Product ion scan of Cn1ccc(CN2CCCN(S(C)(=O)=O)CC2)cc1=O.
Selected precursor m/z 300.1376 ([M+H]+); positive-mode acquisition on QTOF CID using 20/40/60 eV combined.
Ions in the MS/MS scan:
over 30% at m/z 110.061 [C6H8NO+], 300.138 [C13H22N3O3S+].
5 to 30% at m/z 94.065 [C6H8N+], 123.068 [C7H9NO+], 191.085 [C7H15N2O2S+].
up to 5% at m/z 70.065 [C4H8N+], 78.034 [C5H4N+], 82.065 [C5H8N+], 98.084 [C5H10N2+], 111.092 [C6H11N2+], 112.100 [C6H12N2+], 122.060 [C7H8NO+], 136.076 [C8H10NO+], 148.043 [C5H10NO2S+], 151.087 [C8H11N2O+], 222.161 [C12H20N3O+].
Ion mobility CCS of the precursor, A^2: 160.1
